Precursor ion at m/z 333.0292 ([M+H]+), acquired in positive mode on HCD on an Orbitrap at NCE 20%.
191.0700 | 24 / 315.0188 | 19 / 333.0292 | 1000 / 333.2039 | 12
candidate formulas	C14H14Cl2O5 (+0.3 ppm), C7H13ClF4N2O4S (-0.4 ppm), C14H10ClN4O2P (-3.2 ppm); 60 CHNOPSFCl formulas within 5 ppm
formula	C14H14Cl2O5
rdbe	7
class	Phenylpropanoids and polyketides > Isocoumarins and derivatives
smiles	COc1cc(OC)c2c(=O)oc(CC(O)C(Cl)Cl)cc2c1
name	3-(3,3-dichloro-2-hydroxypropyl)-6,8-dimethoxyisochromen-1-one
